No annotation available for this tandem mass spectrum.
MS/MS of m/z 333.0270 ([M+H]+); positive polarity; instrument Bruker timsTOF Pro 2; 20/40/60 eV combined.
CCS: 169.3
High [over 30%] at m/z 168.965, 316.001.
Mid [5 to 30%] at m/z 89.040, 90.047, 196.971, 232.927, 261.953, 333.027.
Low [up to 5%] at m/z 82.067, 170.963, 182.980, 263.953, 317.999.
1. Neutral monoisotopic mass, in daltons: 332.0194
2. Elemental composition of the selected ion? C12H18BrN2O2S+
3. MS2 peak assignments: 316.001 C12H15BrNO2S+, 261.953 C8H9BrNO2S+, 168.965 C7H6Br+
4. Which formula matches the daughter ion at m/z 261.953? C8H9BrNO2S+
5. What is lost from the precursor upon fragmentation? H3N (ammonia) to 316.001
6. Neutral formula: C12H17BrN2O2S
7. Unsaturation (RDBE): 5
8. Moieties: primary amine, sulfonamide, benzene ring, piperidine, aryl bromide
9. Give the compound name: 1-(5-bromo-2-methylbenzenesulfonyl)piperidin-3-amine
10. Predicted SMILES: Cc1ccc(Br)cc1S(=O)(=O)N1CCCC(N)C1
